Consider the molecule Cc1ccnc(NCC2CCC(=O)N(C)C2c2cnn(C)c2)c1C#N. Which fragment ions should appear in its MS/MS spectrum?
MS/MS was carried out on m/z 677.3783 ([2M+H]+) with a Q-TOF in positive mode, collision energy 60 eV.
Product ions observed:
m/z;intensidad
121.0763;0.15
133.0765;0.42
146.0716;0.08
147.0920;0.02
149.1078;0.03
163.0874;0.15
175.0867;0.08
194.1291;1.00
206.1296;0.42
Collision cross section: 260.2
